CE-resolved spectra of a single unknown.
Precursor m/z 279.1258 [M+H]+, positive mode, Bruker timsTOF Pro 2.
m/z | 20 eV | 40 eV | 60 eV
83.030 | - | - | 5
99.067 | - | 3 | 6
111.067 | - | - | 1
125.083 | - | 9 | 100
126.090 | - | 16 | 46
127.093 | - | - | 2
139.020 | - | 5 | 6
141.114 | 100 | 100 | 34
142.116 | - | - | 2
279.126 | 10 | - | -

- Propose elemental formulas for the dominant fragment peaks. 141.114 C6H13N4+
- MolecularFormula: C13H15FN4O2
- Deduced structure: c1ccc(O)c(C(=O)Nc2nc(C(C)C)nn2C)c1F
